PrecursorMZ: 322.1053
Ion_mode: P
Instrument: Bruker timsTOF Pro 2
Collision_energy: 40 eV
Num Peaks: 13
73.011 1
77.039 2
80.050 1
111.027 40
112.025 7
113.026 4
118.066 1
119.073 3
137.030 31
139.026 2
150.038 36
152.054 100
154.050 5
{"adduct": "[M+H]+", "formula": "C15H19N3OS2", "name": "3-[cyclopropyl(4-methyl-1,3-thiazol-2-yl)methyl]-1-[(3-methylthiophen-2-yl)methyl]urea", "smiles": "Cc1csc(C(NC(=O)NCc2sccc2C)C2CC2)n1"}
